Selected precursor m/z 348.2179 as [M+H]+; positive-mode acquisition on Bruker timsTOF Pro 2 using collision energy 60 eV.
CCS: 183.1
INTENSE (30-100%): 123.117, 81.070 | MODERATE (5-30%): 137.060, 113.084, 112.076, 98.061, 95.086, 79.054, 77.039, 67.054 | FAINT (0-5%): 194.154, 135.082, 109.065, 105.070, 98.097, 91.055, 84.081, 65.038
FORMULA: C20H29NO4
DIAGNOSTIC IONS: 77.039 = phenyl
SMILES: COc1ccc2c(c1)OCCN(C(=O)C(C)(C)C1CCC(O)CC1)C2
